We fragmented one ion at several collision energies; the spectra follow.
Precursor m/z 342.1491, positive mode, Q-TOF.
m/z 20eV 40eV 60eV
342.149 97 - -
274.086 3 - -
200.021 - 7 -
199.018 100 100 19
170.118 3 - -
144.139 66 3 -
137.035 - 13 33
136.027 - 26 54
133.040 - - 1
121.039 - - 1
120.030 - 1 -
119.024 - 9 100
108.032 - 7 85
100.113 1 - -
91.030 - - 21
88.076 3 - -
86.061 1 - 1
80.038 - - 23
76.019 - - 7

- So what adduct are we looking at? [M+H]+
- From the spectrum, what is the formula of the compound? C15H23N3O4S
- Structure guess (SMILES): CC(C)C1CN(C(=O)Nc2ccc(S(C)(=O)=O)nc2)CCCO1
- Which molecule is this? N-(6-methanesulfonylpyridin-3-yl)-2-(propan-2-yl)-1,4-oxazepane-4-carboxamide
